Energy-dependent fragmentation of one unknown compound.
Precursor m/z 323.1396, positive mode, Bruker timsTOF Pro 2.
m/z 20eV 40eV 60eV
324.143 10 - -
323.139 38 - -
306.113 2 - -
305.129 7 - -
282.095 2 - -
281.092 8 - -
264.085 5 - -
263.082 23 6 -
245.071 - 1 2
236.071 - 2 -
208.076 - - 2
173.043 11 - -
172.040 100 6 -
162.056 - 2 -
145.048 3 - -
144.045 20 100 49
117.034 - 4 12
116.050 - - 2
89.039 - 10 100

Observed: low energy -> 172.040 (C10H6NO2+) base peak; high energy -> 89.039 (C7H5+) base peak.
{"adduct": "[M+H]+", "formula": "C19H18N2O3", "smiles": "CCCOc1ccccc1NC(=O)c1cc2ccccc2c(=O)[nH]1"}
